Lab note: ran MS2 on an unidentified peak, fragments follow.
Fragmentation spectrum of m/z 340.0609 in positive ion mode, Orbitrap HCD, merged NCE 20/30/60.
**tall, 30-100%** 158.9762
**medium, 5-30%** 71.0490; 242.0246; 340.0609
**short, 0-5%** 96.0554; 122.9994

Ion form [M+H]+; neutral M computed as 340.0609 - 1.0073 = 339.0536.
51 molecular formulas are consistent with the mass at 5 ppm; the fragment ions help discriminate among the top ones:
C10H14FN3O7S -0.1 ppm, 100%
C14H15ClN3O3P -1.0 ppm, 100%
C15H15Cl2N3O2 -1.5 ppm, 100%
C9H12F2N5O5P -2.3 ppm, 100%
C10H12ClF2N5O4 -2.8 ppm, 100%
Parsimony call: C15H15Cl2N3O2 (-1.5 ppm, RDBE 9) beats C10H14FN3O7S, which covers the fragments equally but needs more heteroatom kinds.
My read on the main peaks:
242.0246 C10H10Cl2N3+, loss of C5H6O2
158.9762 C7H5Cl2+, loss of C8H11N3O2
122.9994 C7H4Cl+, loss of C8H12ClN3O2
71.0490 C4H7O+, loss of C11H9Cl2N3O
Structural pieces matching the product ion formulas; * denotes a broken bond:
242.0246 *Nc1cnn(Cc2ccc(Cl)c(Cl)c2)c1
158.9762 *Cc1ccc(Cl)c(Cl)c1
71.0490 *C1CCCO1
Record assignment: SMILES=O=C(Nc1cnn(Cc2ccc(Cl)c(Cl)c2)c1)C1CCCO1; formula=C15H15Cl2N3O2
